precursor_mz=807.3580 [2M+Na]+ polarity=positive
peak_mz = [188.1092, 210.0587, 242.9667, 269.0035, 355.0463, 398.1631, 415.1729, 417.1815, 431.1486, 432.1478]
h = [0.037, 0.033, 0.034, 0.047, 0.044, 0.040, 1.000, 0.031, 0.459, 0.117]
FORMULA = C22H24N4O3
PRECURSOR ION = C44H48N8NaO6+
SMILES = N1(C(=O)Cc2ccccc2)CCCC1C(=O)Nc1cccc(N2CCNC2=O)c1
INSTRUMENT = Bruker timsTOF Pro 2
COLLISION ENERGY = 60 eV
CCS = 261.0
